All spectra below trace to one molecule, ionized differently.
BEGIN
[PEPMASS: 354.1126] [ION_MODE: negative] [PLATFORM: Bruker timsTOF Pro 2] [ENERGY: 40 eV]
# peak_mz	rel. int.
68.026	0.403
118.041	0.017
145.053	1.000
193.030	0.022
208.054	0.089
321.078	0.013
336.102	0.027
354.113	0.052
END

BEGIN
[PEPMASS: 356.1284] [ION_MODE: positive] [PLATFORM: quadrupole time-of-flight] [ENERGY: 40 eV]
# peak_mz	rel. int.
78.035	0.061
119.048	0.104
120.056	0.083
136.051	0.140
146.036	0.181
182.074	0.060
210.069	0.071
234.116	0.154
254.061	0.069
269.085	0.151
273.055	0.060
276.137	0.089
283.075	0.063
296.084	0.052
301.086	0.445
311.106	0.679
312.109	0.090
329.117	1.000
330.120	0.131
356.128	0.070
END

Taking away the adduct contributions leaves 355.1199 from 354.1126 as [M-H]-; 355.1211 from 356.1284 as [M+H]+.
1. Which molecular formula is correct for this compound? C18H18ClN5O
2. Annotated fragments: from the [M-H]- precursor, 208.054 C11H11ClNO-, 145.053 C7H5N4-, 68.026 C2H2N3-
3. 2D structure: CCc1ccc(Cl)c(CC)c1NC(=O)c1ccnc(-n2cncn2)c1
4. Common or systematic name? N-(3-chloro-2,6-diethylphenyl)-2-(1H-1,2,4-triazol-1-yl)pyridine-4-carboxamide
